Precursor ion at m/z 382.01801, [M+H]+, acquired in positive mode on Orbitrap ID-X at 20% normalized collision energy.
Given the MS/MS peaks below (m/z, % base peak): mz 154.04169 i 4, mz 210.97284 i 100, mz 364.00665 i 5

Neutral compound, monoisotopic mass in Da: 381.0106
Possible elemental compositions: C16H13Cl2N3O2S (+0.5 ppm), C11H4FN7O8 (+0.5 ppm), C8H17Cl2N5O4S2 (+2.2 ppm), C17H14Cl2NO3P (+5.0 ppm); 86 CHNOPSFCl formulas within 5 ppm
Best-fit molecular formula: C16H13Cl2N3O2S
Precursor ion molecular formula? C16H14Cl2N3O2S+
Fragment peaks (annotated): 364.00665 C16H12Cl2N3OS+; 210.97284 C8H4ClN2OS+; 154.04169 C8H9ClN+
List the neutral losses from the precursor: H2O (water) to 364.00665
What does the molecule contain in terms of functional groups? amide, alcohol, benzene ring, thiophene, pyrazole, aryl chloride
Compound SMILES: O=C(NCC(O)c1cccc(Cl)c1)c1cn[nH]c1-c1ccc(Cl)s1
